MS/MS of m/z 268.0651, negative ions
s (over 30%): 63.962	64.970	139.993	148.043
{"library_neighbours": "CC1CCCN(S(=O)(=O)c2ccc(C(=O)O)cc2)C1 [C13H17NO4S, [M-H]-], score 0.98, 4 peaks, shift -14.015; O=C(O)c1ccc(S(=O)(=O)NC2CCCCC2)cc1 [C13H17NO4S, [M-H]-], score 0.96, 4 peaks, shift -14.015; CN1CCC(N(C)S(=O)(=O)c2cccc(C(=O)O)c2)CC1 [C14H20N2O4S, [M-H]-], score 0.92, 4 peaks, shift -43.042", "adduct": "[M-H]-", "candidate_formulas": "C12H15NO4S (+0.7 ppm), C15H12ClN3 (+1.5 ppm), C11H13FN3O2P (-2.1 ppm), C9H16FNO5S (-3.5 ppm); 12 CHNOPSFCl formulas within 5 ppm", "formula": "C12H15NO4S", "fragments": "148.043 C5H10NO2S-, 64.970 HO2S-, 63.962 O2S-", "name": "4-(piperidine-1-sulfonyl)benzoic acid", "smiles": "O=C(O)c1ccc(S(=O)(=O)N2CCCCC2)cc1", "instrument": "Orbitrap ID-X", "collision_energy": "60% (normalized)"}
